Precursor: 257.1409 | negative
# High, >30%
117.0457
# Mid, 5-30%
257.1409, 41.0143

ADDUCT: [M-H]-
CANDIDATE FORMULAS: C14H18N4O (+0.4 ppm), C6H20ClFN8 (-0.7 ppm), C14H26S2 (+2.3 ppm); 4 CHNOPSFCl formulas within 5 ppm
FORMULA: C14H18N4O
SMILES: O=C(NCC1CCCNC1)c1n[nH]c2ccccc12
INSTRUMENT: Orbitrap ID-X, MSn scans merged into one pseudo-MS2
COLLISION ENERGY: NCE 20/40/45/60 merged
